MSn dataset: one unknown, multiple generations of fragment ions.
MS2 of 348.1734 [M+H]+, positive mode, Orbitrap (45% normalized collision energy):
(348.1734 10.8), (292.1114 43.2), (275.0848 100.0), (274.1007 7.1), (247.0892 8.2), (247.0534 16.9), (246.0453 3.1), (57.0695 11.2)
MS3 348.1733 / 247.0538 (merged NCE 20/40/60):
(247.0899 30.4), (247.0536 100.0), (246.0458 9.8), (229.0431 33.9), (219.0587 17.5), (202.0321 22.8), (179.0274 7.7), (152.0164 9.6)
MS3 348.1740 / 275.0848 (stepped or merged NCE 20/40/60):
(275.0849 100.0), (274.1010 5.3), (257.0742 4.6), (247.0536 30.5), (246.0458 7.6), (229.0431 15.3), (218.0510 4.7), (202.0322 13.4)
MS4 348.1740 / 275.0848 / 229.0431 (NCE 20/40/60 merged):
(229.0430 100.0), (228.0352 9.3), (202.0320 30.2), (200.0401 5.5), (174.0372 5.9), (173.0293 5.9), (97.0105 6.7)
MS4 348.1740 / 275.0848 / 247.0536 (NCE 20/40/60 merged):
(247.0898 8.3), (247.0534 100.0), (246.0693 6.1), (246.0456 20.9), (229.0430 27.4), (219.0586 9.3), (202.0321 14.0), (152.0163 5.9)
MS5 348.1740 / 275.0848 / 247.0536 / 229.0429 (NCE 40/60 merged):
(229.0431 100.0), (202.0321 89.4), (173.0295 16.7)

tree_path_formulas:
C18H26N3O2S+, minus C6H15N gives C12H11N2O2S+
C18H26N3O2S+, minus C4H11N gives C14H15N2O2S+, minus C2H6O gives C12H9N2OS+
C18H26N3O2S+, minus C4H11N gives C14H15N2O2S+, minus C2H4 gives C12H11N2O2S+, minus H2O gives C12H9N2OS+
Identify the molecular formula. C18H25N3O2S
Canonical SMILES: C(=O)(NC(C)(C)C)C1CCN(c2nc3ccc(OCC)cc3s2)C1
